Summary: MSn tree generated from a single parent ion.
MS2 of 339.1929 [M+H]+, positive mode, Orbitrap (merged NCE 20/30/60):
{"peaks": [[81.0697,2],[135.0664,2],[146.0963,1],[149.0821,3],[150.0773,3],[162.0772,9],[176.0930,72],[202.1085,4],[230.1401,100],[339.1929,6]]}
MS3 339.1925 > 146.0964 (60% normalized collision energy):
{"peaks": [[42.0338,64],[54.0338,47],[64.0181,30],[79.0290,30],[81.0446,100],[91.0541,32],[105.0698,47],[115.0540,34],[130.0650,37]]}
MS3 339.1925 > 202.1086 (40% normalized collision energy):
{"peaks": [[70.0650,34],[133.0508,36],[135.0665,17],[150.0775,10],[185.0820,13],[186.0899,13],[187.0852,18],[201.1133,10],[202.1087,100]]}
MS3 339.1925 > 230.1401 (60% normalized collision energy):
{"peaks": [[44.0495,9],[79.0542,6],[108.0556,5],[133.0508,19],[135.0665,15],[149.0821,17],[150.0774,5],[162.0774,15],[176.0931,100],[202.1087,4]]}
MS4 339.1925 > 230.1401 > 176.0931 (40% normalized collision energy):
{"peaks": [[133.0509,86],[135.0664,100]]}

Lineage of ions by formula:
C18H23N6O+ -(C8H11N5O)-> C10H12N+
C18H23N6O+ -(C8H11NO)-> C10H12N5+
C18H23N6O+ -(C6H7NO)-> C12H16N5+ -(C4H6)-> C8H10N5+
Question: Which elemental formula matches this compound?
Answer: C18H22N6O
Question: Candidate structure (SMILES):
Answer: C1C(COc2cccc(C)n2)CCCN1c1ncnc2c1ncn2C
